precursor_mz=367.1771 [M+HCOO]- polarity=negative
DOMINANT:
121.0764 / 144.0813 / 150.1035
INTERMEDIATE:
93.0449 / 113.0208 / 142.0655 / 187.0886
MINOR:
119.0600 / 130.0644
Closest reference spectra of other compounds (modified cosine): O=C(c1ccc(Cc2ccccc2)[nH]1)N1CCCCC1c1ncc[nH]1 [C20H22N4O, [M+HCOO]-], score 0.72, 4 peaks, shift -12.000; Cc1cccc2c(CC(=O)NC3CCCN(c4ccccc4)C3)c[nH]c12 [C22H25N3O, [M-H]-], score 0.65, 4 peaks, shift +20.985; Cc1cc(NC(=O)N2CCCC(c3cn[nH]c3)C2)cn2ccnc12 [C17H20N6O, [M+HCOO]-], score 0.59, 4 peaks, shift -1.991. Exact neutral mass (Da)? 322.1794. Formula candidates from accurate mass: C19H30S2 (0.0 ppm), C19H22N4O (-1.4 ppm), C11H24ClFN8 (-2.3 ppm), C12H19FN10 (+3.3 ppm), C16H31FOS2 (-3.5 ppm); 22 CHNOPSFCl formulas within 10 ppm. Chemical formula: C19H22N4O. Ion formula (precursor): C20H23N4O3-. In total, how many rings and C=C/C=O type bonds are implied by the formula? 11. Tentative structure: Cc1cccc2c(CC(=O)NCc3[nH]nc4c3CCCC4)c[nH]c12. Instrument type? Bruker timsTOF Pro 2. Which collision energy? 60 eV. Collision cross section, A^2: 186.7.
